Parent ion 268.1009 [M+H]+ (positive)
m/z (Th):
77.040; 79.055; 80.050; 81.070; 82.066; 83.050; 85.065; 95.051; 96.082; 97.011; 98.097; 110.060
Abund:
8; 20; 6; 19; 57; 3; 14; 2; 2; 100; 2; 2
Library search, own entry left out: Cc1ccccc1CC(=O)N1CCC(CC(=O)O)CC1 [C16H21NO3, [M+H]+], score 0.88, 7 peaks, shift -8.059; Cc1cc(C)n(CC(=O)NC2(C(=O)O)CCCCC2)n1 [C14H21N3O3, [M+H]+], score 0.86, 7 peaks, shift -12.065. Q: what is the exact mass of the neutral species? 267.0929. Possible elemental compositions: C13H15ClFN3 (-0.9 ppm), C13H17NO3S (+2.7 ppm), C14H10FN5 (+6.0 ppm), C5H13F4N5O3 (-6.8 ppm); 17 CHNOPSFCl formulas within 10 ppm. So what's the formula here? C13H17NO3S. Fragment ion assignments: 97.011 C5H5S+, 85.065 C5H9O+, 83.050 C5H7O+, 82.066 C5H8N+, 81.070 C6H9+, 80.050 C5H6N+, 79.055 C6H7+, 77.040 C6H5+. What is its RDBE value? 6. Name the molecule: 2-{1-[2-(thiophen-3-yl)acetyl]piperidin-4-yl}acetic acid. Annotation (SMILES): O=C(O)CC1CCN(C(=O)Cc2ccsc2)CC1. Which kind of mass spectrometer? Bruker timsTOF Pro 2. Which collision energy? 60 eV. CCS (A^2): 161.1.
